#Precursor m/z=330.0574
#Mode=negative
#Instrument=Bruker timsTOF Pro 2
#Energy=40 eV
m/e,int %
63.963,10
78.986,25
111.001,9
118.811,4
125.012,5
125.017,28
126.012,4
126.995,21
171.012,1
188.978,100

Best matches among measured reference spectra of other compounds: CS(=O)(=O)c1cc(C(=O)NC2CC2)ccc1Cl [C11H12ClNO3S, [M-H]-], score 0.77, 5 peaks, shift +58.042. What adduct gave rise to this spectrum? [M-H]-. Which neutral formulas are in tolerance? C14H18ClNO4S (+0.5 ppm), C14H16Cl2FN3O (-2.3 ppm), C15H14ClN5S (-3.5 ppm), C18H10ClN5 (+6.7 ppm); 80 CHNOPSFCl formulas within 10 ppm. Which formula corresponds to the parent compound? C14H18ClNO4S. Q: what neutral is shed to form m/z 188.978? C7H11NO2. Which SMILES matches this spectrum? CC(NC(=O)CS(=O)(=O)c1ccc(Cl)cc1)C1CCCO1. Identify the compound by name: 2-(4-chlorobenzenesulfonyl)-N-[1-(oxolan-2-yl)ethyl]acetamide.
